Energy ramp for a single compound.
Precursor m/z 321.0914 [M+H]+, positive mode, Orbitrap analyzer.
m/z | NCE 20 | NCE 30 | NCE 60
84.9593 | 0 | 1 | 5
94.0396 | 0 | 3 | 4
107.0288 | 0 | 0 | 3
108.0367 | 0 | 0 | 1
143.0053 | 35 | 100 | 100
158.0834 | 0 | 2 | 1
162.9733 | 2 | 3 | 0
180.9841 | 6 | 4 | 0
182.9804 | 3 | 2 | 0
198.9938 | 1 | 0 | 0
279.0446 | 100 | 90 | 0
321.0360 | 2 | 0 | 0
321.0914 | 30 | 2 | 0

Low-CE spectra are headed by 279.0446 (C12H9ClFN4O+); high-CE spectra are headed by 143.0053 (C7H5ClF+).
Which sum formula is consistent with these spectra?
C15H14ClFN4O
Molecular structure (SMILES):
CC(C)n1ncc2c(=O)n(Cc3cccc(Cl)c3F)cnc21
